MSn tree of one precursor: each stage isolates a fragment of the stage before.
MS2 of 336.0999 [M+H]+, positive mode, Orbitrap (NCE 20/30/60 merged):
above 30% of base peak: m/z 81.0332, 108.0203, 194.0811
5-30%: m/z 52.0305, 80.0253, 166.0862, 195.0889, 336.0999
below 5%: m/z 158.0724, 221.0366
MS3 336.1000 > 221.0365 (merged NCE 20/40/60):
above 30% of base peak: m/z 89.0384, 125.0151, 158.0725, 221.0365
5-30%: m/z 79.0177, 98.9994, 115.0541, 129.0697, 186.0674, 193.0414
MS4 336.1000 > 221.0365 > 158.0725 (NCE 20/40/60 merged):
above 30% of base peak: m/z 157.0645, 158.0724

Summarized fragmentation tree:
C17H19ClNO4+ -(C5H9NO2)-> C12H10ClO2+ -(CClO)-> C11H10O+
Question: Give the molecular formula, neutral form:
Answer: C17H18ClNO4
Question: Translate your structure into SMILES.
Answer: Cc1cc(OCc2ccc(C(=O)N3CCOCC3)o2)ccc1Cl
